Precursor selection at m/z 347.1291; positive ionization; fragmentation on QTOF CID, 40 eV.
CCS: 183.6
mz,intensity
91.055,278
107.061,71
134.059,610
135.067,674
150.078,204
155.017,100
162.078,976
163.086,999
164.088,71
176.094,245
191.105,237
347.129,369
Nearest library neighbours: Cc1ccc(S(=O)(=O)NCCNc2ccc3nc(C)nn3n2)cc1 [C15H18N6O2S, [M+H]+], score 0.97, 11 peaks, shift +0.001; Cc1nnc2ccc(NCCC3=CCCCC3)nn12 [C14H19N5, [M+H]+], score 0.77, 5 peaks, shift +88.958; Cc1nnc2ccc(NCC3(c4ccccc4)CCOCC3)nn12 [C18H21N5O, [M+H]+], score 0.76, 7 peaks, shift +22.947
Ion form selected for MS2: [M+Na]+
Monoisotopic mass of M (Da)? 324.1386
Identify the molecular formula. C18H17FN4O
Structure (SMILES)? c1(C#N)ccc(C)nc1N1CCN(Cc2cccc(F)c2)C(=O)C1
